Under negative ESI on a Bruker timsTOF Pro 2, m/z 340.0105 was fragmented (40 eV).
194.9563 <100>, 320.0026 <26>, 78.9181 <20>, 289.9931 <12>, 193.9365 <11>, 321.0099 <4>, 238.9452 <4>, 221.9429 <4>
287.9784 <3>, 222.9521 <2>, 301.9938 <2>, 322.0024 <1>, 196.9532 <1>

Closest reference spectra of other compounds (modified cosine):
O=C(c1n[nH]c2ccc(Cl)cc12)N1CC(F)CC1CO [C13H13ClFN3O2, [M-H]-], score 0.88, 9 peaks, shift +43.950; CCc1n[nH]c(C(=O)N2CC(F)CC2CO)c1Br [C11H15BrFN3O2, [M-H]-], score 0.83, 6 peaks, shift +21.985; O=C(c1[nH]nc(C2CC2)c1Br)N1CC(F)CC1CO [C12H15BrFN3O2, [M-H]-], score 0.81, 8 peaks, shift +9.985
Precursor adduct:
[M-H]-
Provide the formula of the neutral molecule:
C13H13BrFN3O2
Peak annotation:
321.0099 C13H12BrN3O2-; 320.0026 C13H11BrN3O2-; 289.9931 C12H9BrN3O-; 221.9429 C8H3BrN2O-; 194.9563 C7H4BrN2-; 78.9181 Br-
Mass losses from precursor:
FH (hydrogen fluoride) to 320.0026
Are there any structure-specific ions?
78.9181 = bromide
SMILES:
O=C(c1n[nH]c2ccc(Br)cc12)N1CC(F)CC1CO
What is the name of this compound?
[(2S,4S)-1-(5-bromo-1H-indazole-3-carbonyl)-4-fluoropyrrolidin-2-yl]methanol
